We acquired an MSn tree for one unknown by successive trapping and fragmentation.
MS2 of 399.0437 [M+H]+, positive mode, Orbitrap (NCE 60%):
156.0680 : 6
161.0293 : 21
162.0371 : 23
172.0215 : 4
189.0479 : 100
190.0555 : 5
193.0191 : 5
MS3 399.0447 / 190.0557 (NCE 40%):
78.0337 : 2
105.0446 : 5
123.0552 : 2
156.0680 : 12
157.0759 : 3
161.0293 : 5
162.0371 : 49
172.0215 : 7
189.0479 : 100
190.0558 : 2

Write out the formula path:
C17H14F3N2O2S2+, minus C7H4F3O2S gives C10H10N2S+
Question: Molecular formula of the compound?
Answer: C17H13F3N2O2S2
Question: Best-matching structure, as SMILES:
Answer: O=S(=O)(NCc1ccnc(-c2ccsc2)c1)c1ccccc1C(F)(F)F
